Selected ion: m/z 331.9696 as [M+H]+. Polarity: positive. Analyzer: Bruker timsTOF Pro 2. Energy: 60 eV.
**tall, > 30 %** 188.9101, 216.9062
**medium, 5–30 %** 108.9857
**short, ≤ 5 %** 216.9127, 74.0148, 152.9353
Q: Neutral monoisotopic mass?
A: 330.9611
Q: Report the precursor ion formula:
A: C12H12BrClNO3+
Q: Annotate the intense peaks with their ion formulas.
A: 216.9062 C7H3BrClO+; 188.9101 C6H3BrCl+; 108.9857 C6H2Cl+; 74.0148 C6H2+
Q: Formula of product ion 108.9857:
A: C6H2Cl+
Q: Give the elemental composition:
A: C12H11BrClNO3
Q: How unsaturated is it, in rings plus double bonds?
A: 7
Q: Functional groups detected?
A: carboxylic acid, amide, benzene ring, pyrrolidine, aryl chloride, aryl bromide
Q: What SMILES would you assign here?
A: c1cc(Cl)c(C(=O)N2CCCC2C(=O)O)cc1Br
